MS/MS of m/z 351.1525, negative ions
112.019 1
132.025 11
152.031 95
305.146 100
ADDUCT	[M+HCOO]-
CANDIDATE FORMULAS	C17H20F2N2O (-0.2 ppm), C20H19FN2 (+3.5 ppm), C10H17F3N8 (+4.8 ppm); 13 CHNOPSFCl formulas within 5 ppm
FORMULA	C17H20F2N2O
FRAGMENTS	305.146 C17H19F2N2O-; 152.031 C8H4F2N-; 132.025 C8H3FN-
GROUPS	amide; benzene ring; indole; aryl fluoride
SMILES	CC1(C)CCC(NC(=O)c2cc3c(F)cc(F)cc3[nH]2)CC1
INSTRUMENT	Orbitrap ID-X, MSn scans merged into one pseudo-MS2
COLLISION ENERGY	NCE 15/20/40/60 merged
